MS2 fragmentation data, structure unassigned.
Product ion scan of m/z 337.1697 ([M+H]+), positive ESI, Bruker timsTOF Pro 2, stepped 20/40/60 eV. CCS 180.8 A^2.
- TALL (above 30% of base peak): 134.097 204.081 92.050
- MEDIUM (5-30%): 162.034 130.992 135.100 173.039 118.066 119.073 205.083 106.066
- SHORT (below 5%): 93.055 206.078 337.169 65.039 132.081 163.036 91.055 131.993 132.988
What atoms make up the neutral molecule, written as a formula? C16H24N4O2S. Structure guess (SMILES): CC(C)C(c1cccnc1)N(C)S(=O)(=O)c1cn(C(C)C)cn1.
